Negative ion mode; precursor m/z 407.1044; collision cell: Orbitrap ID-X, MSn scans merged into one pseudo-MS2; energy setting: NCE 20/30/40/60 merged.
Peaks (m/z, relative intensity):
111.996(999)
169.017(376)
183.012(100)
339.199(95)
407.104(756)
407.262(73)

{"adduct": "[M-H]-", "neutral_mass": "408.1120", "candidate_formulas": "C19H22Cl2N4O2 (-0.7 ppm), C15H25N2O7PS (-0.8 ppm), C16H22ClF5O4 (-2.5 ppm); 102 CHNOPSFCl formulas within 5 ppm", "formula": "C19H22Cl2N4O2", "fragments": "169.017 C7H6ClN2O-; 111.996 C5H3ClN-", "smiles": "C(=O)(c1ccncc1Cl)N(C)CC(CC(C)C)NC(=O)c1ccncc1Cl"}
